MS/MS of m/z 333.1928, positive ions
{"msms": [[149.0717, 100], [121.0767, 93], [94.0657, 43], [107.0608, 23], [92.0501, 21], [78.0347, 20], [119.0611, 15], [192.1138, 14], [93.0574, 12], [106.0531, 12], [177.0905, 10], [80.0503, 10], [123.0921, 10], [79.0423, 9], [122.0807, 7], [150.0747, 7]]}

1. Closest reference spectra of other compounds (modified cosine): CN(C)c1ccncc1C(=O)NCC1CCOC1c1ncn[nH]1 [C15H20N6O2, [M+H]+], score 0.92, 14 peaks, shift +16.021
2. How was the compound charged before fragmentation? [M+H]+
3. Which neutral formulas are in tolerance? C17H24N4O3 (+2.1 ppm), C15H29N2O4P (-2.9 ppm), C17H32O2S2 (+3.5 ppm), C17H27ClF2N2 (+7.3 ppm); 24 CHNOPSFCl formulas within 10 ppm
4. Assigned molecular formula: C17H24N4O3
5. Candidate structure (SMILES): CN(C)c1ccncc1C(=O)NC1CCN(C2CCOCC2)C1=O
6. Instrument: Bruker timsTOF Pro 2
7. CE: 60 eV
8. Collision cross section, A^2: 187.4
